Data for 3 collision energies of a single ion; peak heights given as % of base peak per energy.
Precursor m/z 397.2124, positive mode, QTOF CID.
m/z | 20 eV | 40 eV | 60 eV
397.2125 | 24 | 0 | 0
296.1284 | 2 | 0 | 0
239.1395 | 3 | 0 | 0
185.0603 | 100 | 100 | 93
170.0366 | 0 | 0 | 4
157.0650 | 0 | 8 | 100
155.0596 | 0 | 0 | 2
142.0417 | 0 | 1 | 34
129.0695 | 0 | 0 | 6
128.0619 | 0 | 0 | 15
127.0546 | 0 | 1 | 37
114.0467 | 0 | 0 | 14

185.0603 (C12H9O2+) is most intense at low collision energy but is overtaken by 157.0650 (C11H9O+) at high collision energy.
How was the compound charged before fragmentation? [M+H]+. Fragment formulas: 185.0603 C12H9O2+; 157.0650 C11H9O+; 142.0417 C10H6O+; 128.0619 C10H8+; 127.0546 C10H7+; 114.0467 C9H6+. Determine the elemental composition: C23H28N2O4. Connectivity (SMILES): COc1ccc(C(=O)N2CCCC(C(=O)N3CCOC(C)C3)C2)c2ccccc12. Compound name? 4-[1-(4-methoxynaphthalene-1-carbonyl)piperidine-3-carbonyl]-2-methylmorpholine.
